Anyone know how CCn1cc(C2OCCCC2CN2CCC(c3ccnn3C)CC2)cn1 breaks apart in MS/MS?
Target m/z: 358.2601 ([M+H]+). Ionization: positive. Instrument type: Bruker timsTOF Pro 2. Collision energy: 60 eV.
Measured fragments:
**large (30-100%)** 178.1344 [C10H16N3+] 137.1077 [C8H13N2+] 135.0923 [C8H11N2+] 107.0609 [C6H7N2+]
**medium (5-30%)** 121.0763 [C7H9N2+] 95.0609 [C5H7N2+] 94.0657 [C6H8N+] 80.0499 [C5H6N+]
Ion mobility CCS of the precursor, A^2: 187.3
